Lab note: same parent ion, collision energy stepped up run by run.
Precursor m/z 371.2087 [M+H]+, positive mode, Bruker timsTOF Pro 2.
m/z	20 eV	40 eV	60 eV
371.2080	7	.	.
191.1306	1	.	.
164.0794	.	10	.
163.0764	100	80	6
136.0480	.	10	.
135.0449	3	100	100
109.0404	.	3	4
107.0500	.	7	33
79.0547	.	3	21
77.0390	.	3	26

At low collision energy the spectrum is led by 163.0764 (C10H11O2+); at high energy, 135.0449 (C8H7O2+) takes over.
Formula: C20H26N4O3. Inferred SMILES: C1CC(NC(=O)c2cnn(C)c2)CCN1C(=O)c1ccc(OCC)c(C)c1.
